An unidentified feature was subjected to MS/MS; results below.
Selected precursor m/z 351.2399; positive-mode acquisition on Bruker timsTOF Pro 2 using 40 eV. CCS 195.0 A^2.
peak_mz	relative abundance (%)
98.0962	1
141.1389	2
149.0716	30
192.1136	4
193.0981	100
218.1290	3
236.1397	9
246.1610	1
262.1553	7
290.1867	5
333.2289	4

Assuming [M+H]+, subtracting the adduct gives 351.2399 - 1.0073 = 350.2326 Da for the neutral.
10 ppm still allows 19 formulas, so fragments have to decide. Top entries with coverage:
C11H30N10OS +0.4 ppm, 78%
C18H30N4O3 +2.4 ppm, 100%
C13H31ClN8O +4.8 ppm, 78%
C15H32ClFN6 -9.9 ppm, 85%
Checked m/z 236.1397 again - fits C12H18N3O2+ under C18H30N4O3, nothing fits under C15H32ClFN6.
Most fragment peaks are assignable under C18H30N4O3, so it is kept (+2.4 ppm, RDBE 6).
MS2 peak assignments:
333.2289 C18H29N4O2+, loss of water (H2O)
290.1867 C16H24N3O2+, loss of C2H7NO
262.1553 C14H20N3O2+, loss of C4H11NO
236.1397 C12H18N3O2+, loss of C6H13NO
193.0981 C10H13N2O2+, loss of C8H18N2O
192.1136 C10H14N3O+, loss of C8H17NO2
149.0716 C8H9N2O+, loss of C10H22N2O2
With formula C18H30N4O3, the structure that explains the spectrum is CC1Cc2c(C(=O)N3CCN(CC(C)(C)O)CC3)nn(C)c2C(C)O1.
Note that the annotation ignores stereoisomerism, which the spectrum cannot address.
